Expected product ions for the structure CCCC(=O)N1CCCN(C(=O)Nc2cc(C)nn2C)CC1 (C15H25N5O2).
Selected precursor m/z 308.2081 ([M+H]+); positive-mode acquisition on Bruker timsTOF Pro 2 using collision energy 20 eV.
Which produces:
101.108 77
128.107 57
138.067 900
171.150 999
308.209 129
CCS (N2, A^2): 170.5
